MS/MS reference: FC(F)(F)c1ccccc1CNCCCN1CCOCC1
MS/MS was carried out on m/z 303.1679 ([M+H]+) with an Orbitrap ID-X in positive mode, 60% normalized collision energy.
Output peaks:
Strong (> 30 %): [100.0752 [C5H10NO+], 128.1065 [C7H14NO+], 159.0412 [C8H6F3+]]
Medium (5–30 %): [168.0616 [C9H8F2N+]]
Weak (≤ 5 %): [56.0492 [C3H6N+], 70.0647 [C4H8N+], 136.0553 [C8H7FN+], 216.0991 [C11H13F3N+]]
